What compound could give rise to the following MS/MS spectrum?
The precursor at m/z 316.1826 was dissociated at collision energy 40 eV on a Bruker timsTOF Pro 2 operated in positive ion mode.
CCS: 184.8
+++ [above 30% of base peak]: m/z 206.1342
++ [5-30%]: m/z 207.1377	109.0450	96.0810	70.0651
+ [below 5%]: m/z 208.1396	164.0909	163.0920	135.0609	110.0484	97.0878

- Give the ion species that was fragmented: [M+H]+
- Uncharged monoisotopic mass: 315.1747
- Can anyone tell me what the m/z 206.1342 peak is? C13H17FN+
- Fingerprint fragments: 109.0450 = fluorobenzyl
- Which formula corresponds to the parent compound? C18H22FN3O
- Present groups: tertiary amine, benzene ring, piperidine, aryl fluoride
- Proposed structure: Fc1ccc(CC2CCN(Cc3nnc(C4CC4)o3)CC2)cc1
